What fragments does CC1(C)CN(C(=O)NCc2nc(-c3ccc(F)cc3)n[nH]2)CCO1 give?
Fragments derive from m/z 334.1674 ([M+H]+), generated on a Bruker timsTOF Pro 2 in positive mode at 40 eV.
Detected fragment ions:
176.0625	999
122.0411	349
116.1080	348
219.0685	135
142.0869	76
98.0973	54
73.0661	48
70.0301	38
Collision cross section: 182.7
